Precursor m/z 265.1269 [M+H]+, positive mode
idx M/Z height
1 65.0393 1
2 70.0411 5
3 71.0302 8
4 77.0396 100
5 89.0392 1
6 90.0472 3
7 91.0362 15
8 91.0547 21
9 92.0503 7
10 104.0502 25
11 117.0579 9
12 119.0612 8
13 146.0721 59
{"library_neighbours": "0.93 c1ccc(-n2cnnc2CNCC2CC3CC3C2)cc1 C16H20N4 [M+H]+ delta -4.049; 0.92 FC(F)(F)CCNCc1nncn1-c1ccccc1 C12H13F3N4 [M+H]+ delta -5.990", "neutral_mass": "264.1187", "formula": "C13H14F2N4", "fragments": "146.0721 C8H8N3+, 91.0362 C4H5F2+, 77.0396 C6H5+", "smiles": "FC1(F)CC1CNCc1nncn1-c1ccccc1", "instrument": "Bruker timsTOF Pro 2", "collision_energy": "60 eV"}
